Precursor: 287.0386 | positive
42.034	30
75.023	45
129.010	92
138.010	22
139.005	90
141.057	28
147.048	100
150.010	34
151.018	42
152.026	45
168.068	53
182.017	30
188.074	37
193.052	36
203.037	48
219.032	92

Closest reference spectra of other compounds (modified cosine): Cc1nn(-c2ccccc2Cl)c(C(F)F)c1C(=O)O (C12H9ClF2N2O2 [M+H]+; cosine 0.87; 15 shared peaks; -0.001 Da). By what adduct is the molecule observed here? [M+H]+. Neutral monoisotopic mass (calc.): 286.0321. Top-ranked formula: C12H9ClF2N2O2. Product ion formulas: 219.032 C11H8ClN2O+; 203.037 C11H8ClN2+; 75.023 C6H3+. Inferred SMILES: c1(Cl)cccc(-n2nc(C)c(C(=O)O)c2C(F)F)c1. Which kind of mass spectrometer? Orbitrap ID-X. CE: NCE 60%.
